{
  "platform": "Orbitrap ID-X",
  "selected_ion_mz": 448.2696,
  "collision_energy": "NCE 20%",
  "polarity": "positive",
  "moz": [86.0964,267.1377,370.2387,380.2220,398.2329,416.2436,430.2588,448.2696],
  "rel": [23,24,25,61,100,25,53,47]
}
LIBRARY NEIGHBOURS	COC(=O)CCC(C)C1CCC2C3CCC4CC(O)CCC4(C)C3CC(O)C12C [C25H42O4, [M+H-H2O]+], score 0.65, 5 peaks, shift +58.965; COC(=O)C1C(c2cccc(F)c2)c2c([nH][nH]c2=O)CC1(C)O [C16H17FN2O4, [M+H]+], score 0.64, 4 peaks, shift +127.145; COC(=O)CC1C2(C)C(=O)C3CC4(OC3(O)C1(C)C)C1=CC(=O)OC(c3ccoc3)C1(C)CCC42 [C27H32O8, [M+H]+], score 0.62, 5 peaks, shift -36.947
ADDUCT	[M+H-H2O]+
FORMULA	C25H39NO7
FRAGMENTS	430.2588 C25H36NO5+, 398.2329 C24H32NO4+, 380.2220 C24H30NO3+
CLASS	Isoindolines
SMILES	O(O)C1C(C)=C(C)C2C(CC(C)C)NC(=O)C23C(=O)CC(OC)C(O)C(O)CCC(C)=CC13
